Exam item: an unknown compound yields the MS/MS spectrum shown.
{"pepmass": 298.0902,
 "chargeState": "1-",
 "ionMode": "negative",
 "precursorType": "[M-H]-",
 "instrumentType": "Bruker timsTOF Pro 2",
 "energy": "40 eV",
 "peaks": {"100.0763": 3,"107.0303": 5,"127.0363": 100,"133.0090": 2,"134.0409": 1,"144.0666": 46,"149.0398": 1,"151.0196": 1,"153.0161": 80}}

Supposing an [M-H]- ion, M works out to 298.0902 + 1.0073 = 299.0975 Da.
Formula: C14H15F2NO4, +1.9 ppm, RDBE 7 (one of 37 candidates at 10 ppm).
Main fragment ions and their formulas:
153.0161 C8H3F2O-, loss of C6H11NO3
144.0666 C6H10NO3-, loss of C8H4F2O
127.0363 C7H5F2-, loss of C7H9NO4
107.0303 C7H4F-, loss of C7H10FNO4
100.0763 C5H10NO-, loss of C9H4F2O3
Structural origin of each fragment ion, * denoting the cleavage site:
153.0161 *C(=O)Cc1cccc(F)c1F
144.0666 *N1CCOC(CC(=O)O)C1
127.0363 *Cc1cccc(F)c1F
100.0763 *CC1CN(*)CCO1
The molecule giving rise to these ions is O=C(O)CC1CN(C(=O)Cc2cccc(F)c2F)CCO1 (C14H15F2NO4).
Without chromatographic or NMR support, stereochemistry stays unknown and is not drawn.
